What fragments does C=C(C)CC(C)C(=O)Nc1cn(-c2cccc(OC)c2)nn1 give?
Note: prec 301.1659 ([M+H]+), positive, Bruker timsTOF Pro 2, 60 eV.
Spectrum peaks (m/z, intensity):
M/Z	RA [%]	label
77.040	65	C6H5+
104.050	69
119.061	68
132.045	96
132.069	100
134.061	61
136.077	43
147.056	56
CCS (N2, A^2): 176.1
